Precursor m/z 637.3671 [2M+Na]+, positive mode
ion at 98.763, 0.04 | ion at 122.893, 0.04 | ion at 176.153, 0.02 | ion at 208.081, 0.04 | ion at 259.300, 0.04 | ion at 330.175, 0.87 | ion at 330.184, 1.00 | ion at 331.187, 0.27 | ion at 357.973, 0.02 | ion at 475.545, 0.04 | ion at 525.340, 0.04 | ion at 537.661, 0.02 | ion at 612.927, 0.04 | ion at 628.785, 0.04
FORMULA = C16H25N3O3
SMILES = COC1CC(CN(C)C(=O)c2coc(CC3CC3)n2)N(C)C1
NAME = 2-(cyclopropylmethyl)-N-{[(2S,4S)-4-methoxy-1-methylpyrrolidin-2-yl]methyl}-N-methyl-1,3-oxazole-4-carboxamide
INSTRUMENT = Bruker timsTOF Pro 2
COLLISION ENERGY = 40 eV
CCS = 251.7
